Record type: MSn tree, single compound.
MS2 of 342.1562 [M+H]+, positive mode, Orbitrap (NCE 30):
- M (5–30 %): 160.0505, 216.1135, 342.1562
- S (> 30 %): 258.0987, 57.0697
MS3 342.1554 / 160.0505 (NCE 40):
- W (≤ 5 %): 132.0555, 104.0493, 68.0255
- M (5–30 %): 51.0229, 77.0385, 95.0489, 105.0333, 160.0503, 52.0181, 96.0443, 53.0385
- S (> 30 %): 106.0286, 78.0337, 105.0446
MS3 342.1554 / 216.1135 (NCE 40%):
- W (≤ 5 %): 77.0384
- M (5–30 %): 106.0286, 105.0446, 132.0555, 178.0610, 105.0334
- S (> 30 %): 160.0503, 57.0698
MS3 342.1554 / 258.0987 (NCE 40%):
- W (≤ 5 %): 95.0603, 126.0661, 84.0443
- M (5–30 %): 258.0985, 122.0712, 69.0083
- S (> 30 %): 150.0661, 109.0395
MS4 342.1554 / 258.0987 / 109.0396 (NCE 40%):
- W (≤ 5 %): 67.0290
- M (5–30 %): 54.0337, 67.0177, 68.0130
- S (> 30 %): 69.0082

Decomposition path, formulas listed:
C17H20N5O3+, minus C9H14N2O2 gives C8H6N3O+
C17H20N5O3+, minus C5H6N2O2 gives C12H14N3O+
C17H20N5O3+, minus C5H8O gives C12H12N5O2+, minus C7H7N3O gives C5H5N2O+
What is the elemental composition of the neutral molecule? C17H19N5O3
Structure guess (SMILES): Cc1cc(=O)nc(-n2nc(-c3ccco3)cc2NC(=O)C(C)(C)C)[nH]1
Name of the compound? N-(3-(furan-2-yl)-1-(4-methyl-6-oxo-1,6-dihydropyrimidin-2-yl)-1H-pyrazol-5-yl)pivalamide
